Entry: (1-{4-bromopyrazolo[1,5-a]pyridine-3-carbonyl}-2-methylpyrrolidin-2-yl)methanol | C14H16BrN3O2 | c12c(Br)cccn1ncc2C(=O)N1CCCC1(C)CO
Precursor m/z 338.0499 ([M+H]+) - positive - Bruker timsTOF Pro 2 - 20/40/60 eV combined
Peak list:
HIGH (30-100%): 222.950 [C8H4BrN2O+]
MID (5-30%): 98.097 [C6H12N+]	116.037 [C7H4N2+]	194.955 [C7H4BrN2+]	338.050 [C14H17BrN3O2+]
LOW (0-5%): 144.032 [C8H4N2O+]	167.945
Collision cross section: 163.9
